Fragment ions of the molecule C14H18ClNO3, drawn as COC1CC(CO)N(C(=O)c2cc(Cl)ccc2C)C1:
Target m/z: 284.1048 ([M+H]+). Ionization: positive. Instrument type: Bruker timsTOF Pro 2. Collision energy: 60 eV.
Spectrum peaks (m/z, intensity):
125.0156:100[C7H6Cl+] 89.0390:27[C7H5+] 98.9999:19 90.0464:10[C7H6+] 153.0101:6[C8H6ClO+]
